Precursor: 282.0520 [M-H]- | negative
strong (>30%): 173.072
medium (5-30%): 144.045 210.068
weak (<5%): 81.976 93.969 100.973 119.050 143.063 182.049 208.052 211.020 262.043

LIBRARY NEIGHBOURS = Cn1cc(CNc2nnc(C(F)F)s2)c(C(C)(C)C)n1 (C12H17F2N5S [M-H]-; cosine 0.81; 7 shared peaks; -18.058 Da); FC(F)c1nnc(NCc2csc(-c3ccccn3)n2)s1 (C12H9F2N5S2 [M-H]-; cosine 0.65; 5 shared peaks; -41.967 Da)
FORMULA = C12H11F2N3OS
PRECURSOR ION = C12H10F2N3OS-
FRAGMENTS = 100.973 C3FNS-
NAME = 5-(difluoromethyl)-N-[(2,3-dihydro-1-benzofuran-5-yl)methyl]-1,3,4-thiadiazol-2-amine
SMILES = FC(F)c1nnc(NCc2ccc3c(c2)CCO3)s1
INSTRUMENT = Bruker timsTOF Pro 2
COLLISION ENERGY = 40 eV
CCS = 164.8
